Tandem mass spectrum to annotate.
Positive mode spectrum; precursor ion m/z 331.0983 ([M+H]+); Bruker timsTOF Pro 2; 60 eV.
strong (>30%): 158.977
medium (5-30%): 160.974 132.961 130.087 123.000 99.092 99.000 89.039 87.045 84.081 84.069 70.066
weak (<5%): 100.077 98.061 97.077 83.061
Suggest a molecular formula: C15H20Cl2N2O2
SMILES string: C1CN(Cc2cccc(Cl)c2Cl)CCN1CCCC(=O)O
